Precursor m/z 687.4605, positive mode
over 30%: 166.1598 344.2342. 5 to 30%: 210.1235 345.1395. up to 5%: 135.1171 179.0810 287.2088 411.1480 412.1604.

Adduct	[2M+H]+
Neutral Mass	343.2260
Formula	C20H29N3O2
Fragments	344.2342 C20H30N3O2+, 210.1235 C10H16N3O2+, 166.1598 C11H20N+, 135.1171 C10H15+
Groups	amide
Smiles	CCc1c(C(=O)N(C)C2C3CC4CC(C3)CC2C4)[nH]c(C)c1C(N)=O
Name	N2-(adamantan-2-yl)-3-ethyl-N2,5-dimethyl-1H-pyrrole-2,4-dicarboxamide
Instrument	Bruker timsTOF Pro 2
Collision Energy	40 eV
Ccs	261.0
